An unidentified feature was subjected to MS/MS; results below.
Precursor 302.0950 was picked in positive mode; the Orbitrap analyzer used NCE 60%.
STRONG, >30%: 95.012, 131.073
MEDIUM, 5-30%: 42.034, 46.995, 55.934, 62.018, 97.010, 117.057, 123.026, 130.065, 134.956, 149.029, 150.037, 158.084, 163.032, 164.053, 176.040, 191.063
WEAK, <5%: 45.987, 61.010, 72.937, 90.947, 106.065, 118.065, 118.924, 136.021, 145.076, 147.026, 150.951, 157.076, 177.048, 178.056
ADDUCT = [M+H]+
FORMULA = C15H15N3O2S
SMILES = Cn1cc(-c2ccc(CCNC(=O)c3ccoc3)s2)cn1
